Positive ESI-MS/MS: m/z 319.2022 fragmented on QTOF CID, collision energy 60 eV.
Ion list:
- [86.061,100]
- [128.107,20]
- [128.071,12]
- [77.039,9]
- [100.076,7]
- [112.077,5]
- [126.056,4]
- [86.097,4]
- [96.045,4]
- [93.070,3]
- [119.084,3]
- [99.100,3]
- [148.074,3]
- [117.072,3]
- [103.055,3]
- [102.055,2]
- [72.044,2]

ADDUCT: [M+H]+
NEUTRAL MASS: 318.1943
PRECURSOR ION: C18H27N2O3+
FRAGMENTS: 128.107 C7H14NO+; 128.071 C6H10NO2+; 100.076 C5H10NO+; 86.061 C4H8NO+; 77.039 C6H5+
DIAGNOSTIC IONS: 100.076 = methylene-morpholinium; 77.039 = phenyl
FORMULA: C18H26N2O3
RDBE: 7
GROUPS: amide, tertiary amine, benzene ring, morpholine
SMILES: Cc1ccc2c(c1)CN(C(=O)C1CN(C(C)C)CCO1)CCO2
NAME: 7-methyl-4-[4-(propan-2-yl)morpholine-2-carbonyl]-2,3,4,5-tetrahydro-1,4-benzoxazepine
